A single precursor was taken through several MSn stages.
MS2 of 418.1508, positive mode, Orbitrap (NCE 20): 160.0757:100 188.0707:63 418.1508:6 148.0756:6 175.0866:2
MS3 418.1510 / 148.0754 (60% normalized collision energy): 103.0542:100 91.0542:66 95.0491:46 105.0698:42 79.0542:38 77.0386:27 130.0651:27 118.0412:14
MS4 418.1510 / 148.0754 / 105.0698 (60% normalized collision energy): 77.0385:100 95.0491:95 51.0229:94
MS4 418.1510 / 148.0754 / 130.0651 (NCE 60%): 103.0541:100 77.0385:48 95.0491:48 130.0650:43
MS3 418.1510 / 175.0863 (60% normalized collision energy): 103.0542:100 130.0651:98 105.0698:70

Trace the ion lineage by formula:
C22H20N5O4+, minus C13H10N4O3 gives C9H10NO+, minus CHNO gives C8H9+
C22H20N5O4+, minus C13H10N4O3 gives C9H10NO+, minus H2O gives C9H8N+
- Precursor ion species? [M+H]+
- What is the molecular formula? C22H19N5O4
- Give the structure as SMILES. CC1(c2cccc(-c3noc(CN4CCc5ccccc5C4=O)n3)c2)NC(=O)NC1=O
